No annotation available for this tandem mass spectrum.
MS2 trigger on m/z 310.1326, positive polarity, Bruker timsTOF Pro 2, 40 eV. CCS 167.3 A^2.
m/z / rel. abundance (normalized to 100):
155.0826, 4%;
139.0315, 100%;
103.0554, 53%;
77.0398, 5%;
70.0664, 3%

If [M+H]+ is correct, the neutral compound is 310.1326 - 1.0073 = 309.1253 Da.
For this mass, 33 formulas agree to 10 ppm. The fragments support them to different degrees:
C10H17F2N5O4 +1.5 ppm, 100%
C13H19N5O2S -2.0 ppm, 100%
C15H20ClN3O2 +3.0 ppm, 100%
C14H20N3O3P +3.5 ppm, 100%
C13H16FN5O3 +5.2 ppm, 100%
Candidates C15H20ClN3O2 and C10H17F2N5O4 explain the spectrum equally; C15H20ClN3O2 is correct (+3.0 ppm, RDBE 7).
My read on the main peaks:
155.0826 C7H11N2O2+, loss of C8H10ClN
139.0315 C8H8Cl+, loss of C7H13N3O2
103.0554 C8H7+, loss of C7H14ClN3O2
77.0398 C6H5+, loss of C9H16ClN3O2; phenyl
70.0664 C4H8N+, loss of C11H13ClN2O2
Which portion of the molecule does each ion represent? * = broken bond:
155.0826 *C(=O)NC(=O)CCN(*)C1CC1
139.0315 *C(C)c1ccccc1Cl
103.0554 *c1ccccc1C(*)C
77.0398 *c1ccccc1*
The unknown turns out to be (3-{[1-(2-chlorophenyl)ethyl](cyclopropyl)amino}propanoyl)urea; its formula is C15H20ClN3O2 and its SMILES is CC(c1ccccc1Cl)N(CCC(=O)NC(N)=O)C1CC1.
